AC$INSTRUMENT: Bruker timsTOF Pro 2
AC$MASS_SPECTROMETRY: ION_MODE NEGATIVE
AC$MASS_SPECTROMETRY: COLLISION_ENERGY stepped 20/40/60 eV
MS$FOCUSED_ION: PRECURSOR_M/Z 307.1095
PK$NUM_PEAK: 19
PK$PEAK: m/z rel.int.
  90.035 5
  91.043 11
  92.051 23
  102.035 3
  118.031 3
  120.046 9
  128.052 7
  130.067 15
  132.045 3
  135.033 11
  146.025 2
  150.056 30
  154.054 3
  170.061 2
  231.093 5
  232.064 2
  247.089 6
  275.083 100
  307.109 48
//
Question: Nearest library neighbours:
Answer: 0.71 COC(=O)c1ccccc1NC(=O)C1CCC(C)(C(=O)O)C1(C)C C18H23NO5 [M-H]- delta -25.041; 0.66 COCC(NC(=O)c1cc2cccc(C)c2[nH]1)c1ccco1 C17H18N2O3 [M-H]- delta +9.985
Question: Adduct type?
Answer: [M-H]-
Question: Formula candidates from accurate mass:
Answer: C11H16N8OS (0.0 ppm), C18H16N2O3 (+2.2 ppm), C17H21ClO3 (-3.7 ppm), C10H21ClN6OS (-5.9 ppm), C18H19ClF2 (+7.9 ppm); 44 CHNOPSFCl formulas within 10 ppm
Question: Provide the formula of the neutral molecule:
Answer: C18H16N2O3
Question: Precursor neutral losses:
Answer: CH4O (methanol) to 275.083
Question: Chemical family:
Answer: Benzene and substituted derivatives
Question: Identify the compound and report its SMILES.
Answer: COC(=O)c1ccccc1NC(=O)Cc1c[nH]c2ccccc12
